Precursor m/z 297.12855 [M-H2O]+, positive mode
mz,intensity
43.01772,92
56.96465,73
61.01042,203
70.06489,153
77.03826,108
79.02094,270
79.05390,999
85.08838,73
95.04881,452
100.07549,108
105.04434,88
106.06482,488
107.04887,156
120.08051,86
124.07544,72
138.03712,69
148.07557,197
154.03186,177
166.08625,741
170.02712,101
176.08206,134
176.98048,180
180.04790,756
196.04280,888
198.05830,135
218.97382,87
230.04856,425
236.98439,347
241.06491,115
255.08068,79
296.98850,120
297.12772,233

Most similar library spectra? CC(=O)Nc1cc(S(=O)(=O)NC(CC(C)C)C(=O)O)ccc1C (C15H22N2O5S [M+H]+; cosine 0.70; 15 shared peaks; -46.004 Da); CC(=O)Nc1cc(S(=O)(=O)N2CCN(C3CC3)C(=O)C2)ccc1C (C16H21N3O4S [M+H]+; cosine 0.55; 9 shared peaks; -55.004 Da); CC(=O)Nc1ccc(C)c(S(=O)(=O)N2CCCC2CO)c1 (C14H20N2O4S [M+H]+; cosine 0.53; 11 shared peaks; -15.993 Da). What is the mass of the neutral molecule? 315.1401. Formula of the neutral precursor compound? C16H23ClFNO2. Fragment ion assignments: 107.04887 C7H7O+, 106.06482 C7H8N+, 95.04881 C6H7O+, 79.05390 C6H7+, 70.06489 C4H8N+. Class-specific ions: 77.03826 = phenyl. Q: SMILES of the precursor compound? C(CO)(NCC(O)c1ccc(F)cc1Cl)C1CCCCC1. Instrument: Orbitrap ID-X. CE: merged NCE 15/20/60.
